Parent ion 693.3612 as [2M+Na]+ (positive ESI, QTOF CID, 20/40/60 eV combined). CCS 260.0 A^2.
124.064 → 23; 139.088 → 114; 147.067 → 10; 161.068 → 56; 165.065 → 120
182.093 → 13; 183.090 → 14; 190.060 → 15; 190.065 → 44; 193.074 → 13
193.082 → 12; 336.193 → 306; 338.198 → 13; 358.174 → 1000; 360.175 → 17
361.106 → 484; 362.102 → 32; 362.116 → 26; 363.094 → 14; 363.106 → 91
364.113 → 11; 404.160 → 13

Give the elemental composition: C17H25N3O4. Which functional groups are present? carboxylic acid; methoxy; urea; pyridine. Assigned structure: COc1ncc(C)cc1NC(=O)NC(C)C1CC(C(=O)O)C1(C)C.
